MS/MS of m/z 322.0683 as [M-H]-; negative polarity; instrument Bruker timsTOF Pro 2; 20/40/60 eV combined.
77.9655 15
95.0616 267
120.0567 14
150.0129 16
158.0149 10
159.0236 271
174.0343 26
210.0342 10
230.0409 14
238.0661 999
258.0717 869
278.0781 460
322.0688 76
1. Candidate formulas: C11H15F2N3O4S (+1.4 ppm), C9H19ClFNO8 (-8.5 ppm), C9H14F5N3O2S (+8.9 ppm); 76 CHNOPSFCl formulas within 10 ppm
2. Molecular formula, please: C11H15F2N3O4S
3. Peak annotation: 278.0781 C10H14F2N3O2S-, 258.0717 C10H13FN3O2S-, 238.0661 C10H12N3O2S-
4. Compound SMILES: CCn1cc(S(=O)(=O)N2CCC(F)(F)C(C(=O)O)C2)cn1
